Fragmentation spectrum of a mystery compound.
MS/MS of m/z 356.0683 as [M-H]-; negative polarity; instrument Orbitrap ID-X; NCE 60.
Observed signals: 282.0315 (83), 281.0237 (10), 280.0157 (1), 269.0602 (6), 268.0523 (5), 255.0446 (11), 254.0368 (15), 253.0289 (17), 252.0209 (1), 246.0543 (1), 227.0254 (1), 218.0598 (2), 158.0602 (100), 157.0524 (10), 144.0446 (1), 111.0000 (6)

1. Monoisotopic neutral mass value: 357.0768
2. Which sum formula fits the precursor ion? C19H15ClNO4-
3. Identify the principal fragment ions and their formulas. 282.0315 C16H9ClNO2-, 254.0368 C15H9ClNO-, 158.0602 C10H8NO-, 157.0524 C10H7NO-, 111.0000 C6H4Cl-
4. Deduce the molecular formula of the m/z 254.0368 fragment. C15H9ClNO-
5. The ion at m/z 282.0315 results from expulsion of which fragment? C3H6O2
6. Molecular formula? C19H16ClNO4
7. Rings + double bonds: 12
8. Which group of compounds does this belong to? Organoheterocyclic compounds > Indoles and derivatives > Benzoylindoles
9. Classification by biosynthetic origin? Alkaloids > Tryptophan alkaloids > Carboline alkaloids
10. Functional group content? carboxylic acid, methoxy, benzene ring, indole, aryl chloride
11. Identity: indomethacin
12. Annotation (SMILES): COc1ccc2c(c1)c(CC(=O)O)c(C)n2C(=O)c1ccc(Cl)cc1
13. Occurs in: Penicillium purpurogenum, Penicillium chrysogenum
